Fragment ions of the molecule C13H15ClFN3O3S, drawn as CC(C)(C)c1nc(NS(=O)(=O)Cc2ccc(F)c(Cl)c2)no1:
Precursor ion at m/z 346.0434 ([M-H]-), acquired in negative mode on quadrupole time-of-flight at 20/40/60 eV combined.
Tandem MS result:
peak_mz            Relative intensity annotation
346.0430           100                C13H14ClFN3O3S-
246.9744           19
206.9687           45                 C7H5ClFO2S-
143.0070           38                 C7H5ClF-
139.0752           5
103.9683           3
Ion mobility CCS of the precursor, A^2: 178.5
